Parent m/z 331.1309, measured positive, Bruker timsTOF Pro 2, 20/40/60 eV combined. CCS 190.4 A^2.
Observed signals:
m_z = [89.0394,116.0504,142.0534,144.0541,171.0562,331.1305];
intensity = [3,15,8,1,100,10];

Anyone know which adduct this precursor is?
[M+H]+
Calculate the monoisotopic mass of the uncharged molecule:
330.1229
What's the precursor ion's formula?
C18H15N6O+
Major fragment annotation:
171.0562 C10H7N2O+; 142.0534 C9H6N2+
Peak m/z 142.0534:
C9H6N2+
What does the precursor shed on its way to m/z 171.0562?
C8H8N4
What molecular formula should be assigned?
C18H14N6O
RDBE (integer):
15
Groups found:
amide, benzene ring, pyrazole
SMILES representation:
O=C(Nc1cccc(-c2nnc[nH]2)c1)c1ccn(-c2ccccc2)n1
Compound:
1-phenyl-N-[3-(4H-1,2,4-triazol-3-yl)phenyl]-1H-pyrazole-3-carboxamide
